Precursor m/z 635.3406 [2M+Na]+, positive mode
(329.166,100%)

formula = C14H24F2N2O3
instrument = Bruker timsTOF Pro 2
collision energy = 60 eV
ccs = 247.9
